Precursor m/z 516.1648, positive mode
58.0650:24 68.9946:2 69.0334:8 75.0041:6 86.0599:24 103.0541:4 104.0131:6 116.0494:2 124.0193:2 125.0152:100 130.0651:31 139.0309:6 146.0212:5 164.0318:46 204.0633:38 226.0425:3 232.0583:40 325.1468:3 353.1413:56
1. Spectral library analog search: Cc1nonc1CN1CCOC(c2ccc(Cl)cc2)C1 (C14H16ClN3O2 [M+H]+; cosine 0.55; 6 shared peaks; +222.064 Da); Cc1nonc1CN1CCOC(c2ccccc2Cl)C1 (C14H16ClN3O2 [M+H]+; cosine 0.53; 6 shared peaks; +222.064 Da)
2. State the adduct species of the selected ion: [M+H]+
3. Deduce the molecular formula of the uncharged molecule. C27H25ClF3N3O2
4. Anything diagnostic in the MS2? 125.0152 = chlorobenzyl
5. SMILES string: CC(NC(=O)C(C)(C)Oc1ccc(C(F)(F)F)cn1)C(Cc1ccc(Cl)cc1)c1cccc(C#N)c1
6. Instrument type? Orbitrap ID-X, MSn scans merged into one pseudo-MS2
7. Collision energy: stepped or merged NCE 15/20/40/60
